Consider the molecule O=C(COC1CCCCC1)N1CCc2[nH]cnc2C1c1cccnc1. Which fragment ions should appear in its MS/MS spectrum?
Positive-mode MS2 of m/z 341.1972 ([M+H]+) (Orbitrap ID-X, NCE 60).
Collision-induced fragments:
strong (>30%): 130.065 157.075 [C10H9N2+] 184.086 [C11H10N3+]
medium (5-30%): 55.054 [C4H7+] 155.060 [C10H7N2+] 156.068 [C10H8N2+] 172.087 [C10H10N3+] 183.079 [C11H9N3+]
